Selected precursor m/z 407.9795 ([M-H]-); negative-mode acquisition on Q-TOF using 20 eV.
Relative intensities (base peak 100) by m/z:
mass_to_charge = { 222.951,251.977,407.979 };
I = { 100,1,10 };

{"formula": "C16H10BrF2N3O3", "precursor_ion": "C16H9BrF2N3O3-", "smiles": "O=C(NCc1noc(-c2cccc(Br)c2)n1)c1c(O)cc(F)cc1F", "name": "N-{[5-(3-bromophenyl)-1,2,4-oxadiazol-3-yl]methyl}-2,4-difluoro-6-hydroxybenzamide"}
